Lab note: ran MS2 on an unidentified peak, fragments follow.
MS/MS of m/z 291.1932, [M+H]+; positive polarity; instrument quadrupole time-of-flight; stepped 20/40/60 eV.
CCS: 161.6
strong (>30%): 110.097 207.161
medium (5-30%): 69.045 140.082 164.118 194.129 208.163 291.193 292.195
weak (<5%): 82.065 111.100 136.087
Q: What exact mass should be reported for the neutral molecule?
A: 290.1855
Q: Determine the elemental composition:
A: C14H22N6O
Q: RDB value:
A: 7
Q: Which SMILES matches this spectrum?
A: Cc1noc(CN2CCCC(Cn3nc(C)nc3C)C2)n1
